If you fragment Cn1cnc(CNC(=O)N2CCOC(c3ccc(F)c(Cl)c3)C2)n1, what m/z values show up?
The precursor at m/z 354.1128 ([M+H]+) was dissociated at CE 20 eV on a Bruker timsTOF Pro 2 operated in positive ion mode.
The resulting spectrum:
139.062;100(C5H7N4O+) 216.059;85(C10H12ClFNO+) 354.113;44(C15H18ClFN5O2+) 96.056;21
Ion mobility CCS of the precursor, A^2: 173.7
